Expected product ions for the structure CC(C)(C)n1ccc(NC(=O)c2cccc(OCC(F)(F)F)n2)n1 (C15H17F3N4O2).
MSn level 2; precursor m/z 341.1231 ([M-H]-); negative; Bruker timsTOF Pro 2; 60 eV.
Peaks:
No.	m/z	abundance
1	88.0200	0.04
2	108.0201	1.00
3	134.0373	0.02
4	136.0202	0.15
